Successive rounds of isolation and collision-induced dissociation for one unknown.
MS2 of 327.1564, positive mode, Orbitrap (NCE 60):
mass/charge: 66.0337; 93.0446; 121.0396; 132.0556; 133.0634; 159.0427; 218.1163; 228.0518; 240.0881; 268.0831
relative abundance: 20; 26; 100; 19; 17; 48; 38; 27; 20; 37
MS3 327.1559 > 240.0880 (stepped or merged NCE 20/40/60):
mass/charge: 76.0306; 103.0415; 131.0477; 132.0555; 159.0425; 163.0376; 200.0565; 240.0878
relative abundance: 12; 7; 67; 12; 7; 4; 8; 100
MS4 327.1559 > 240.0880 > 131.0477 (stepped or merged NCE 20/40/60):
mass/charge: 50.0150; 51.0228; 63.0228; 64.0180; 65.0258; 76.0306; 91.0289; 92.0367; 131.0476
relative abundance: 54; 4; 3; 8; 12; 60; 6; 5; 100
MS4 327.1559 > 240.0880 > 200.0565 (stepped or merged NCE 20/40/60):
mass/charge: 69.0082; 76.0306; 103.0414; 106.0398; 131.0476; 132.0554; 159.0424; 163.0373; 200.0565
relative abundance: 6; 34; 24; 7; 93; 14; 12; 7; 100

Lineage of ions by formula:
C16H19N6O2+ -(C4H9NO)-> C12H10N5O+ -(C5H5N2O)-> C7H5N3+
C16H19N6O2+ -(C4H9NO)-> C12H10N5O+ -(C3H4)-> C9H6N5O+
{"adduct": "[M+H]+", "formula": "C16H18N6O2", "name": "2-[7-(3-CYCLOPROPYL-1,2,4-OXADIAZOL-5-YL)-[1,2,4]TRIAZOLO[4,3-A]PYRIDIN-3-YL]-N-(PROPAN-2-YL)ACETAMIDE", "smiles": "CC(C)NC(=O)Cc1nnc2cc(-c3nc(C4CC4)no3)ccn12"}
